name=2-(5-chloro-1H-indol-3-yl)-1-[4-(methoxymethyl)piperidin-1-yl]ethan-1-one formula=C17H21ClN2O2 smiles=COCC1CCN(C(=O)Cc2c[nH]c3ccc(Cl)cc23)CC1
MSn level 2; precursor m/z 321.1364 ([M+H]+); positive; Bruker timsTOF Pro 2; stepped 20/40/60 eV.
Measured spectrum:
>30%: 164.027 [C9H7ClN+] / 321.137 [C17H22ClN2O2+] / 130.123 [C7H16NO+] / 98.097 [C6H12N+]
5-30%: 128.050 [C9H6N+] / 129.058 [C9H7N+]
<5%: 101.039 [C8H5+]
